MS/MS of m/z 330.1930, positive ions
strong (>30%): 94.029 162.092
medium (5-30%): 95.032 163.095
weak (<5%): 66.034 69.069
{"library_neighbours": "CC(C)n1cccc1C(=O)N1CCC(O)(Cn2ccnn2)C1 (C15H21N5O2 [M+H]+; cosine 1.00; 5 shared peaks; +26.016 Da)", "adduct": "[M+H]+", "neutral_mass": "329.1852", "candidate_formulas": "C17H23N5O2 (+1.7 ppm), C17H31NOS2 (+3.1 ppm), C11H28ClN5O4 (+8.3 ppm); 26 CHNOPSFCl formulas within 10 ppm", "formula": "C17H23N5O2", "smiles": "O=C(c1cccn1C1CCCC1)N1CCC(O)(Cn2ccnn2)C1", "instrument": "Bruker timsTOF Pro 2", "collision_energy": "40 eV", "ccs": "179.9"}
